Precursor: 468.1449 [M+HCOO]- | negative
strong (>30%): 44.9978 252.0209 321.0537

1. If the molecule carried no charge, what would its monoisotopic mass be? 423.1462
2. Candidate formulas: C22H22ClN5O2 (+1.2 ppm), C14H28F3N3O4S2 (-1.5 ppm), C20H27ClN3O3P (-2.7 ppm), C15H24F2N5O5P (-3.8 ppm), C15H24F3N7S2 (-4.7 ppm); 87 CHNOPSFCl formulas within 5 ppm
3. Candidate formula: C22H22ClN5O2
4. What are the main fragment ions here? 321.0537 C17H10ClN4O-
5. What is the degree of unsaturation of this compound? 14
6. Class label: Organoheterocyclic compounds > Benzodiazepines > 1,4-benzodiazepines
7. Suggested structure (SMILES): CCNC(=O)CC1N=C(c2ccc(Cl)cc2)c2cc(OC)ccc2-n2c(C)nnc21
8. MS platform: Orbitrap ID-X
9. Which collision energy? NCE 60
